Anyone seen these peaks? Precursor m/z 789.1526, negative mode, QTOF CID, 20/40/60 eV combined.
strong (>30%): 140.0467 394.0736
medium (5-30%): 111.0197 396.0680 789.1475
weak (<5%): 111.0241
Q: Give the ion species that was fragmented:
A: [2M-H]-
Q: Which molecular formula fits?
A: C16H15ClFN5O4
Q: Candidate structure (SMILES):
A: O=C1NC(=O)C2(CN(C(=O)NC3CC(=O)N(c4ccc(Cl)c(F)c4)C3)C2)N1
